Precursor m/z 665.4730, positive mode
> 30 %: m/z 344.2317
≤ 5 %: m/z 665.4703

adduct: [2M+Na]+
formula: C18H31N3O2
instrument: Bruker timsTOF Pro 2
collision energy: stepped 20/40/60 eV
ccs: 269.0
